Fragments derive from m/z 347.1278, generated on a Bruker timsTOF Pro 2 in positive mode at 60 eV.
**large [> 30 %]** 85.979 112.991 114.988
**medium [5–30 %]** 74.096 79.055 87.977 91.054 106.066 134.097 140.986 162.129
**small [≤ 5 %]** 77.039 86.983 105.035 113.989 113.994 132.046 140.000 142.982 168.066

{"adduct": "[M+H]+", "formula": "C17H19ClN4O2", "fragments": "162.129 C11H16N+, 134.097 C9H12N+, 112.991 C4H2ClN2+, 79.055 C6H7+, 74.096 C4H12N+", "groups": "amide; benzene ring; pyrimidine; aryl chloride", "smiles": "CCN(CC)C(=O)C(NC(=O)c1ncncc1Cl)c1ccccc1"}
